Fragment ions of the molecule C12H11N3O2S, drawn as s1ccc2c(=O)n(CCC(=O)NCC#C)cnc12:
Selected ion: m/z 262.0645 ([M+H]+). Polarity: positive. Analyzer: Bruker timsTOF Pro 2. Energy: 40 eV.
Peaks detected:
strong (>30%): 110.061 153.013
medium (5-30%): 82.029 126.002 155.009 207.023
weak (<5%): 110.007 135.002
